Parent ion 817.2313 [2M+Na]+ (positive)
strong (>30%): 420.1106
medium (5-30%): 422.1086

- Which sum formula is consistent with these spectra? C19H19N5O3S
- MS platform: Bruker timsTOF Pro 2
- CE: 40 eV
- Collision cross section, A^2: 258.6
